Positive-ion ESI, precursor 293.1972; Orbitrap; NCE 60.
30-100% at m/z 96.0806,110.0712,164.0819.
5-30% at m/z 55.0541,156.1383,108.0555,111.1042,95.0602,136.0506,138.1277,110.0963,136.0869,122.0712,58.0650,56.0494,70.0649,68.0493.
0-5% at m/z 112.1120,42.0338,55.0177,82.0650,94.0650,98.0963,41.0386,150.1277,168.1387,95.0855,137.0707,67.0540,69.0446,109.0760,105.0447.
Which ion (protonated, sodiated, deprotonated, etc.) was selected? [M+H]+
Formula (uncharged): C15H24N4O2
Any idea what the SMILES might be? Cn1cc(N2CCC(N3CCC(O)C(C)(C)C3)C2=O)cn1
